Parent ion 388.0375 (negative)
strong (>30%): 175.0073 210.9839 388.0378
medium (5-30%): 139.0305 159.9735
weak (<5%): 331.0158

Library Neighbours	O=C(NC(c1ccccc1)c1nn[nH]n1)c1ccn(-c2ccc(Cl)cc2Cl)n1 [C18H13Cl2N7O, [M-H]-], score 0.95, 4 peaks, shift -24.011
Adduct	[M-H]-
Formula	C17H13Cl2N5O2
Fragments	210.9839 C9H5Cl2N2-; 175.0073 C9H4ClN2-; 139.0305 C9H3N2-
Smiles	CNC(=O)c1cccc(NC(=O)c2ccn(-c3ccc(Cl)cc3Cl)n2)n1
Name	6-[1-(2,4-dichlorophenyl)-1H-pyrazole-3-amido]-N-methylpyridine-2-carboxamide
Instrument	Bruker timsTOF Pro 2
Collision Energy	20/40/60 eV combined
Ccs	199.6
